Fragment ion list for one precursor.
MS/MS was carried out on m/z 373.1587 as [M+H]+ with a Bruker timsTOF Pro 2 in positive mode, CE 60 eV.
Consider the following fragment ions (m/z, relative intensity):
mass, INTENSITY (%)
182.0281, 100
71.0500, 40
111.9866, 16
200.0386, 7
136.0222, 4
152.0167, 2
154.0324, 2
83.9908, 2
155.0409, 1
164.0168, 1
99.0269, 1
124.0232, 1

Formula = C20H24N2O3S
Groups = amide, benzene ring, piperidine, thiazole
Smiles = C1(Oc2ccc(C)cc2)CCN(C(=O)c2csc(C3CCCO3)n2)CC1
